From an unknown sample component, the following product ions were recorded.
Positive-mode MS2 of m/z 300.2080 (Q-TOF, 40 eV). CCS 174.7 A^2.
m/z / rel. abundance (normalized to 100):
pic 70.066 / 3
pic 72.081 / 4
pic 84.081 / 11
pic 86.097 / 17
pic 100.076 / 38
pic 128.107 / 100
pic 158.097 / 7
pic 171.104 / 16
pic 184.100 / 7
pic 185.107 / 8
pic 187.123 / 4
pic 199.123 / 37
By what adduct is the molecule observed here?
[M+H]+
Molecular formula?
C18H25N3O
Structure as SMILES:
CCc1cc(NCCN2CCCOCC2)c2ccccc2n1
